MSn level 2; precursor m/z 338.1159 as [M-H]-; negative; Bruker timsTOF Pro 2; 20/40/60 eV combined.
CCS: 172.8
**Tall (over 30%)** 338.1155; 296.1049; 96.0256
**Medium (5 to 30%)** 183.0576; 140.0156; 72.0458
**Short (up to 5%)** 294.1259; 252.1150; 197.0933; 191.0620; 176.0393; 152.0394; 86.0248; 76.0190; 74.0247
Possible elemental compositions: C15H18FN3O5 (+0.4 ppm), C10H18F5N3O4 (+4.2 ppm), C13H15F2N7O2 (-6.9 ppm); 60 CHNOPSFCl formulas within 10 ppm
Top-ranked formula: C15H18FN3O5
Annotated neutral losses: C2H2O (ketene) to 296.1049
SMILES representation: CC(=O)N(CC(=O)O)CC1CN(C(=O)c2cncc(F)c2)CCO1
